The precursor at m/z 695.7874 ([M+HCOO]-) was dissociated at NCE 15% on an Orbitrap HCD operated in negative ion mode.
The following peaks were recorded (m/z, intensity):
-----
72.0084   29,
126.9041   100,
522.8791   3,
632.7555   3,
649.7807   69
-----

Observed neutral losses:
CH2O2 (formic acid from the adduct) to 649.7807
Q: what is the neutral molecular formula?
C15H12I3NO4
Detected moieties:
carboxylic acid, phenol, primary amine, benzene ring
Putative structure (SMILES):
NC(Cc1cc(I)c(Oc2ccc(O)c(I)c2)c(I)c1)C(=O)O
Substance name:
liothyronine
